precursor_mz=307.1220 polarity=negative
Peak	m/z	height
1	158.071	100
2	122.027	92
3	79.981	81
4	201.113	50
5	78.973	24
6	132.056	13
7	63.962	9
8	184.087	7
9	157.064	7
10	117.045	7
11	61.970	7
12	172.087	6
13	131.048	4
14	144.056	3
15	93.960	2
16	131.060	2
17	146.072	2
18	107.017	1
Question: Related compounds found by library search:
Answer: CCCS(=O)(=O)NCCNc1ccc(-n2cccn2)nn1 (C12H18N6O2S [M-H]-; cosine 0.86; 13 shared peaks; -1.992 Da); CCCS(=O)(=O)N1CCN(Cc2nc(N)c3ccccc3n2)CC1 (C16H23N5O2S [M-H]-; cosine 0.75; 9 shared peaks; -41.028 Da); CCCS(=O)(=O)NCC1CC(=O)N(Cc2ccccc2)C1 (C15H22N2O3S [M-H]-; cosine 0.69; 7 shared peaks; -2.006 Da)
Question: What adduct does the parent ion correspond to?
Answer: [M-H]-
Question: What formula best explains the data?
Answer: C14H20N4O2S
Question: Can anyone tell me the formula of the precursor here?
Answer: C14H19N4O2S-
Question: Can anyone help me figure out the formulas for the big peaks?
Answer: 201.113 C11H13N4-, 184.087 C11H10N3-, 158.071 C9H8N3-, 132.056 C7H6N3-, 122.027 C3H8NO2S-, 79.981 H2NO2S-, 78.973 HNO2S-, 63.962 O2S-
Question: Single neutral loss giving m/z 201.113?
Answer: C3H6O2S
Question: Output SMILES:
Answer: CCCS(=O)(=O)N1CCN(c2nc3ccccc3[nH]2)CC1
Question: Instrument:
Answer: Orbitrap ID-X
Question: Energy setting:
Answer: NCE 60
